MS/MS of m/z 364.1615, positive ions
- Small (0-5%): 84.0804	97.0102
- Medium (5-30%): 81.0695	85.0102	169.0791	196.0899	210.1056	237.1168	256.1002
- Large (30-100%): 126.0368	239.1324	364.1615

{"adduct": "[M+H]+", "neutral_mass": "363.1551", "candidate_formulas": "C12H17F4N9 (-0.2 ppm), C17H25N5S2 (-2.5 ppm), C18H28Cl2FNO (+2.8 ppm); 35 CHNOPSFCl formulas within 5 ppm", "formula": "C17H25N5S2", "smiles": "c1(CN2CCN(c3nc(SC)nc(C)c3C)CC2)sc(C)nc1C", "instrument": "Orbitrap ID-X", "collision_energy": "NCE 20/30/60 merged"}
